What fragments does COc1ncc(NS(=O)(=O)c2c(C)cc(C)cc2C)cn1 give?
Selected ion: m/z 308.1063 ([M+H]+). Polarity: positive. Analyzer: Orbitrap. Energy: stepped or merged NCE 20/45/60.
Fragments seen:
over 30%:
125.0579; 308.1063
5 to 30%:
97.0392; 98.0470; 110.0345
up to 5%:
70.0522; 83.0236; 124.0501
